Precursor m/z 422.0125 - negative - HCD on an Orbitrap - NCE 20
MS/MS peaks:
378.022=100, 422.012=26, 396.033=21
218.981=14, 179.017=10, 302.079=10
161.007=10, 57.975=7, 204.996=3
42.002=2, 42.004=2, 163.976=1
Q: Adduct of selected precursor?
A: [M-H]-
Q: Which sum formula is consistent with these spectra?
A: C19H12F3NO3S2
Q: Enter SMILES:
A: O=C(O)c1ccc(C=C2SC(=S)N(Cc3cccc(C(F)(F)F)c3)C2=O)cc1
Q: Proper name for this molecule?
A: CY-09
